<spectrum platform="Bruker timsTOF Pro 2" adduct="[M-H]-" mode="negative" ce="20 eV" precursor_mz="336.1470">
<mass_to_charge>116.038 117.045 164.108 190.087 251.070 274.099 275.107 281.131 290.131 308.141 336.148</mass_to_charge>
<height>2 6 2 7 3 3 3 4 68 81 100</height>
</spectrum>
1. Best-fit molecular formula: C18H19N5O2
2. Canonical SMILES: CC(C)(C)c1ccc(O)c(NC(=O)c2cccc(-n3cnnn3)c2)c1
3. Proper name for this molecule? N-(5-tert-butyl-2-hydroxyphenyl)-3-(1H-1,2,3,4-tetrazol-1-yl)benzamide
